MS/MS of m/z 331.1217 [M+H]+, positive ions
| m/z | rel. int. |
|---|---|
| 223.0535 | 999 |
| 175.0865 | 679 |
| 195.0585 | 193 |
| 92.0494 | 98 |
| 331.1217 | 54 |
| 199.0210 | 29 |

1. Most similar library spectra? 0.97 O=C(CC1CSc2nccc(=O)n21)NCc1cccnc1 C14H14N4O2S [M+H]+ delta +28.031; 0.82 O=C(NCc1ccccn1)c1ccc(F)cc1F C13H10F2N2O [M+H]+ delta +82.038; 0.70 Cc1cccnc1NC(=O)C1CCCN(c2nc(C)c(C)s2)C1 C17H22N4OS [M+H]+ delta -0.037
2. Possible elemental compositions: C15H20ClFN2O3 (-0.7 ppm), C16H18N4O2S (-1.9 ppm), C11H21F2N2O5P (-3.6 ppm), C10H23ClN4O4S (+4.8 ppm); 31 CHNOPSFCl formulas within 5 ppm
3. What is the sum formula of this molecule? C16H18N4O2S
4. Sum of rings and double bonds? 10
5. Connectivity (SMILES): c1(=O)cc(CC)nc2n1C(CC(=O)NCc1ccncc1)CS2
6. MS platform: Orbitrap ID-X
7. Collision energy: 30% (normalized)
